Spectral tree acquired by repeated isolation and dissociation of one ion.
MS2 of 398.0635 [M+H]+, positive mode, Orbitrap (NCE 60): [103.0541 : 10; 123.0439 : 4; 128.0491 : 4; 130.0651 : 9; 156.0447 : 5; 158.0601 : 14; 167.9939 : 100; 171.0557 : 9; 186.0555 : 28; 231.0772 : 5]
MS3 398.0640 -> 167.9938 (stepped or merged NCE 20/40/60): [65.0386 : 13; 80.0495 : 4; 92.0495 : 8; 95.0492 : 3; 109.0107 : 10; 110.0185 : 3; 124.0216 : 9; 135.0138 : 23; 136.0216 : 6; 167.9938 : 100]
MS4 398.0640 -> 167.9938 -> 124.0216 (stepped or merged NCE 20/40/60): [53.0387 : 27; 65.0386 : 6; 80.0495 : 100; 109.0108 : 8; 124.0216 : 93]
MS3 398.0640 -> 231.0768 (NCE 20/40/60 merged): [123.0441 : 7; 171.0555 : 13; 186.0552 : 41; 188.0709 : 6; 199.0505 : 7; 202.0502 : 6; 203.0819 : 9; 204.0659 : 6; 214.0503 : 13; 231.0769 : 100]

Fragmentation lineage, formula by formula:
C19H16N3O3S2+ -(C12H10N2O3)-> C7H6NS2+ -(CS)-> C6H6NS+
C19H16N3O3S2+ -(C7H5NS2)-> C12H11N2O3+
FORMULA	C19H15N3O3S2
CLASS	Cinnamic acids and derivatives / Hydroxycinnamic acids and derivatives
SMILES	COc1cc(C=C(C#N)C(N)=O)cc(CSc2nc3ccccc3s2)c1O
NAME	Tyrphostin AG 825
